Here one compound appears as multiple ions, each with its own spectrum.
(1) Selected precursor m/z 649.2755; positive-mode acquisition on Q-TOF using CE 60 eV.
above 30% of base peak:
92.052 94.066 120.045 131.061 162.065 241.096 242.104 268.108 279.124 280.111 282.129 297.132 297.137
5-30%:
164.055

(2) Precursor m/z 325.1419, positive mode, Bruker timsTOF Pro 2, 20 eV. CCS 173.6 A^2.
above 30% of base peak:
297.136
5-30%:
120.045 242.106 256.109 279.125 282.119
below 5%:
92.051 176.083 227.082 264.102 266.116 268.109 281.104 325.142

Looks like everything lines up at 324.1341 from 649.2755 as [2M+H]+, 324.1346 from 325.1419 as [M+H]+ neutral.
1. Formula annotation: C16H16N6O2
2. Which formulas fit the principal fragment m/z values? from the [2M+H]+ precursor, 241.096 C14H13N2O2+; 120.045 C7H6NO+; 94.066 C6H8N+
3. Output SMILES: c1(C)ccc(C(=O)Nc2ccc(OC)c(-n3nnnc3C)c2)cn1
4. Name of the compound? N-[4-methoxy-3-(5-methyl-1H-1,2,3,4-tetrazol-1-yl)phenyl]-6-methylpyridine-3-carboxamide
